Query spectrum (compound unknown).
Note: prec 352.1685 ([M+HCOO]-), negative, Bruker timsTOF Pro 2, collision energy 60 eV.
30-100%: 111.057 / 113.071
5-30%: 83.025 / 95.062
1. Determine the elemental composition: C16H22FN3O2
2. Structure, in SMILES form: CC(C)(CNC(=O)NCC(=O)NC1CC1)c1ccc(F)cc1
